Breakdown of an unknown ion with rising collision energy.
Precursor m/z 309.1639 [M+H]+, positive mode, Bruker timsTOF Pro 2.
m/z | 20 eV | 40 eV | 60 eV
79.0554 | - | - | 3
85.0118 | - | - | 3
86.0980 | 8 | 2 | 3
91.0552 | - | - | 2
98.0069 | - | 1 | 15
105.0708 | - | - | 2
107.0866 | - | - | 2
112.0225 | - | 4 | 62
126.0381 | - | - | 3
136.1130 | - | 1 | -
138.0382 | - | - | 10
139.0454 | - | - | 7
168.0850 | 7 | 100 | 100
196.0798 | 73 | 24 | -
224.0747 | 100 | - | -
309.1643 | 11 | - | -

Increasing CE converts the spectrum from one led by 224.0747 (C11H14NO2S+) to one led by 168.0850 (C9H14NS+).
{"fragments": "224.0747 C11H14NO2S+, 196.0798 C10H14NOS+, 168.0850 C9H14NS+, 112.0225 C5H6NS+, 98.0069 C4H4NS+", "formula": "C16H24N2O2S", "name": "6-ethyl-3-[2-oxo-2-(piperidin-1-yl)ethyl]-2,3,4,5,6,7-hexahydro-1,3-benzothiazol-2-one", "smiles": "CCC1CCc2c(sc(=O)n2CC(=O)N2CCCCC2)C1"}
